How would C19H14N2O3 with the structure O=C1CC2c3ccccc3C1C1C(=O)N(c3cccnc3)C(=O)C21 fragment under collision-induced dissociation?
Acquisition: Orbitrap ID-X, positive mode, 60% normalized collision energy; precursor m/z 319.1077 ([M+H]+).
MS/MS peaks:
30-100%: 175.0499 | 5-30%: 231.0915 / 155.0487 / 147.0549 / 141.0695 / 121.0392 / 96.0440 | 0-5%: 319.1076 / 249.1021 / 169.0644 / 145.0644 / 95.0600
